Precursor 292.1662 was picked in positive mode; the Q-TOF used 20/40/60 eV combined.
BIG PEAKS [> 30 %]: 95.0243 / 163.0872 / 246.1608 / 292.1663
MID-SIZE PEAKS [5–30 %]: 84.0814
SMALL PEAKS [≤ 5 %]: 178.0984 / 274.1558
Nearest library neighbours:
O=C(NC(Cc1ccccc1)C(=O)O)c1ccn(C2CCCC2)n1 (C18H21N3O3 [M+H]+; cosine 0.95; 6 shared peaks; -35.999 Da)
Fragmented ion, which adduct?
[M+H]+
Monoisotopic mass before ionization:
291.1583
Elemental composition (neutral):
C15H21N3O3
Proposed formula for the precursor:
C15H22N3O3+
Give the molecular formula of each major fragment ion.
274.1558 C15H20N3O2+; 246.1608 C14H20N3O+; 163.0872 C9H11N2O+; 95.0243 C4H3N2O+; 84.0814 C5H10N+
Structurally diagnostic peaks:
84.0814 = tetrahydropyridinium (piperidine type)
Please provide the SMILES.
C1CCCC1n1ccc(C(=O)N2CCCCC2C(=O)O)n1
